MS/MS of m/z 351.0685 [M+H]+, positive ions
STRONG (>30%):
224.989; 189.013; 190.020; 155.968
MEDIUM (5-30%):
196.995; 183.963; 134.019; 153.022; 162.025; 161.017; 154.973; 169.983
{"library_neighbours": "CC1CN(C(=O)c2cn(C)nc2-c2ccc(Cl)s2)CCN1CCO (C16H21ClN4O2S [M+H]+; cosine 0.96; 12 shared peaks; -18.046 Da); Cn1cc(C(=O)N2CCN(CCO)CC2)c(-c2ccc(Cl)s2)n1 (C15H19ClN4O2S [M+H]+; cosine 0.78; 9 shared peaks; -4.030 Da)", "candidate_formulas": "C15H15ClN4O2S (+2.3 ppm), C20H11FO5 (+6.2 ppm), C20H15ClN2S (-9.2 ppm); 133 CHNOPSFCl formulas within 10 ppm", "formula": "C15H15ClN4O2S", "fragments": "224.989 C9H6ClN2OS+; 196.995 C8H6ClN2S+; 162.025 C8H6N2S+", "rdbe": "10", "groups": "amide; lactam; thiophene; pyrazole; aryl chloride", "smiles": "Cn1cc(C(=O)N2CC(=O)N(C3CC3)C2)c(-c2ccc(Cl)s2)n1", "instrument": "Bruker timsTOF Pro 2", "collision_energy": "60 eV", "ccs": "183.6"}
